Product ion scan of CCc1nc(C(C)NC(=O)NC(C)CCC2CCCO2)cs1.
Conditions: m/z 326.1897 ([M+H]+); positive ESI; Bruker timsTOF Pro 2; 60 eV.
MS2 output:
140.053; 100
85.011; 42
125.030; 35
107.049; 6
71.049; 4
77.039; 3
87.006; 3
112.022; 2
67.054; 2
CCS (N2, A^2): 178.2
